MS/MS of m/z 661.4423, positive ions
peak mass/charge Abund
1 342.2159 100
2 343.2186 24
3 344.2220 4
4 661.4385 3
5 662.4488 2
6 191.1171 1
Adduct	[2M+Na]+
Formula	C18H29N3O2
Fragments	342.2159 C18H29N3NaO2+
Smiles	C1CC(=O)N(C2CCCN(C(=O)NCC3CC4CCC3C4)C2)C1
Instrument	Bruker timsTOF Pro 2
Collision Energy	stepped 20/40/60 eV
Ccs	258.5
